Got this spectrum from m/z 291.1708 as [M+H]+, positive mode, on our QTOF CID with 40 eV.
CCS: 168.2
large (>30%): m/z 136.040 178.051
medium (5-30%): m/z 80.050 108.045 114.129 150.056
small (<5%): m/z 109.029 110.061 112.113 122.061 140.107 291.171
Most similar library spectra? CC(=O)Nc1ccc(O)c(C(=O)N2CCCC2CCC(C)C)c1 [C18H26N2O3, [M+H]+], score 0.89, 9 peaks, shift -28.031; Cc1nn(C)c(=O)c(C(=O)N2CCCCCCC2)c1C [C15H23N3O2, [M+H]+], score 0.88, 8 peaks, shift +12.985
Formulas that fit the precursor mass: C9H22N8OS (-0.7 ppm), C16H22N2O3 (+1.7 ppm), C11H23ClN6O (+4.6 ppm), C11H22F4N2O2 (+6.1 ppm), C9H19FN8O2 (+7.0 ppm); 14 CHNOPSFCl formulas within 10 ppm
Q: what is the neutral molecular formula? C16H22N2O3
Proposed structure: CC(=O)Nc1ccc(O)c(C(=O)N2CCCCCCC2)c1
What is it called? N-[3-(azocane-1-carbonyl)-4-hydroxyphenyl]acetamide
